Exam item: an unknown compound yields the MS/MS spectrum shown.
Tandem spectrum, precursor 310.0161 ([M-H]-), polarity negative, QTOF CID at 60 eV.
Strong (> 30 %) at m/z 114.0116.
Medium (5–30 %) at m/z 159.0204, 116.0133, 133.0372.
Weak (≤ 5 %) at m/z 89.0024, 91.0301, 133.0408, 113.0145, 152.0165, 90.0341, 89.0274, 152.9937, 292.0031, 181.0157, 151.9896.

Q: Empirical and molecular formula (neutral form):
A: C13H11Cl2N3O2
Q: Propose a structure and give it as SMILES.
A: Cn1cc(Cl)cc1C(=O)Nc1ccc(C(N)=O)c(Cl)c1
Q: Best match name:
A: N-(4-carbamoyl-3-chlorophenyl)-4-chloro-1-methyl-1H-pyrrole-2-carboxamide
